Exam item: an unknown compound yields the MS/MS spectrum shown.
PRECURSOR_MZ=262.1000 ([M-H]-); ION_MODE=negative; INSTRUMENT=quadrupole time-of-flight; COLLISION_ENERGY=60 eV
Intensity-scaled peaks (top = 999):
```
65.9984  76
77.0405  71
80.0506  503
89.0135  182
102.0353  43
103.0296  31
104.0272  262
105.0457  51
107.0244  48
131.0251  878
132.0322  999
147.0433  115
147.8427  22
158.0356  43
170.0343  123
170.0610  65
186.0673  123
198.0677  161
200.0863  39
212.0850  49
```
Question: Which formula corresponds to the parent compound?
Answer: C13H14FN3O2
Question: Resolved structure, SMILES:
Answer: CC1(F)CCN(C(=O)c2cc(-c3ccoc3)n[nH]2)C1
